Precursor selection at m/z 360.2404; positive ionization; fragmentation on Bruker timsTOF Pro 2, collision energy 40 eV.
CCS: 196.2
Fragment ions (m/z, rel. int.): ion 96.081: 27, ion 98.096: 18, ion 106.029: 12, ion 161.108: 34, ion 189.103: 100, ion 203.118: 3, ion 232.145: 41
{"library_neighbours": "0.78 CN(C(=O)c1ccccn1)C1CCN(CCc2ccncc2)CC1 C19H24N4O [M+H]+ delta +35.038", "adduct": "[M+H]+", "neutral_mass": "359.2321", "candidate_formulas": "C11H31ClFN9O (+2.0 ppm), C19H29N5O2 (+2.8 ppm), C19H37NOS2 (+4.1 ppm); 18 CHNOPSFCl formulas within 10 ppm", "formula": "C19H29N5O2", "fragments": "232.145 C13H18N3O+, 189.103 C11H13N2O+, 161.108 C10H13N2+", "smiles": "CN1CCN(C(=O)CN2CCC(N(C)C(=O)c3ccncc3)CC2)CC1"}
